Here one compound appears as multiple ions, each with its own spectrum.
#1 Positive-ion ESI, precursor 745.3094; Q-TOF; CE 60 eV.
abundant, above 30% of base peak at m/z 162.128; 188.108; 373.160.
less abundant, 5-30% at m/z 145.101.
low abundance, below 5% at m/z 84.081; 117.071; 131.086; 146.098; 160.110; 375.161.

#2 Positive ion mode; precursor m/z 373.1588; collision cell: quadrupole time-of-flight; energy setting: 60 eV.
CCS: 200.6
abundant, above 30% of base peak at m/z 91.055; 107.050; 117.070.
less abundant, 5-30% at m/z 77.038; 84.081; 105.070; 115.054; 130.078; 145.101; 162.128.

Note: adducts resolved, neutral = 372.1511 from 745.3094 as [2M+H]+, 372.1515 from 373.1588 as [M+H]+.
Q: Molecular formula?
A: C20H24N2O3S
Q: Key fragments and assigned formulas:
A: from the [2M+H]+ precursor, 188.108 C12H14NO+, 162.128 C11H16N+, 146.098 C10H12N+, 145.101 C11H13+, 84.081 C5H10N+
Q: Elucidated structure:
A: CS(=O)(=O)c1ccc(CNC(=O)N2CCC(c3ccccc3)CC2)cc1
